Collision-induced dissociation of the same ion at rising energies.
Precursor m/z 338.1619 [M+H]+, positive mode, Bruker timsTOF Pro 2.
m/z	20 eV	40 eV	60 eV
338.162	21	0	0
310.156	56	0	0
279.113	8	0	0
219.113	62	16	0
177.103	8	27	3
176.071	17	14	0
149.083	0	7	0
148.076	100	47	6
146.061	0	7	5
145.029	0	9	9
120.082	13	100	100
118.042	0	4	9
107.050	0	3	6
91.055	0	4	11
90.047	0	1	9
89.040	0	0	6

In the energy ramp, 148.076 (C9H10NO+) starts as the base peak and 120.082 (C8H10N+) ends as it.
FORMULA	C18H19N5O2
SMILES	CNC(=O)c1ccc(CN(C)C(=O)Cn2nnc3ccccc32)cc1
